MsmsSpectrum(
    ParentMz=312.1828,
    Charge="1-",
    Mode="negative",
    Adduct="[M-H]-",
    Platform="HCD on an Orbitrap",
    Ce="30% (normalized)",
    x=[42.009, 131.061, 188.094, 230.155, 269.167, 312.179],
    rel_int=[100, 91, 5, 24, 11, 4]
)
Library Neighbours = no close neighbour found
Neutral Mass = 313.1903
Formula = C17H23N5O
Smiles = Cc1ccc(-n2nnnc2CNC(=O)CCC2CCCC2)cc1
